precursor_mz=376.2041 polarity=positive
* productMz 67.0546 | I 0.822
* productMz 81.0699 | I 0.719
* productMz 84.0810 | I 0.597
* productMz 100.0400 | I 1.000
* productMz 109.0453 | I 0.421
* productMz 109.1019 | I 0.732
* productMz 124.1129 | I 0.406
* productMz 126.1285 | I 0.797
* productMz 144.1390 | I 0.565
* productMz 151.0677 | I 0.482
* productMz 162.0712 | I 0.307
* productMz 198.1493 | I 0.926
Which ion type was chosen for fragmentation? [M+H]+
Which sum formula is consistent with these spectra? C20H26FN3O3
Which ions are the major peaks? 198.1493 C11H20NO2+; 126.1285 C8H16N+; 67.0546 C5H7+
Peaks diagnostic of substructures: 109.0453 = fluorobenzyl; 84.0810 = tetrahydropyridinium (piperidine type)
Top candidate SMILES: CCC1(CO)CCN(C(=O)CCc2nc(-c3ccc(F)c(C)c3)no2)CC1
Instrument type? Bruker timsTOF Pro 2
Collision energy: 60 eV
CCS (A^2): 197.2
